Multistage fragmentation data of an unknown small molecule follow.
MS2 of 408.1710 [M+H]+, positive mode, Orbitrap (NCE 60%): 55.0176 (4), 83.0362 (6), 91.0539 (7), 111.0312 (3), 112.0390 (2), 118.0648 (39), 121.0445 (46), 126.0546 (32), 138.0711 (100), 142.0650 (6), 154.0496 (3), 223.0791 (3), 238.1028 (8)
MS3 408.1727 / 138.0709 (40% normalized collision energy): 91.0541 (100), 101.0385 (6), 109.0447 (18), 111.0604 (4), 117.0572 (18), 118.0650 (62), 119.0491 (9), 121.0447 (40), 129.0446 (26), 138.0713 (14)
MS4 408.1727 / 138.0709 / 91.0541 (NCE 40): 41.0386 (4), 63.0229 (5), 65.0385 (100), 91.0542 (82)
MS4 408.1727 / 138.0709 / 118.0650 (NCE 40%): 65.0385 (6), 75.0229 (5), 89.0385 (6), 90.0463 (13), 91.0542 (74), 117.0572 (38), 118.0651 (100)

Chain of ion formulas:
C23H23FN3O3+, minus C15H14N2O3 gives C8H9FN+, minus CH2FN gives C7H7+
C23H23FN3O3+, minus C15H14N2O3 gives C8H9FN+, minus FH gives C8H8N+
- Give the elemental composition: C23H22FN3O3
- Structure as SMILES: COc1cc(CCC(=O)NCC(c2ccc(F)cc2)c2c[nH]c3ccccc23)on1
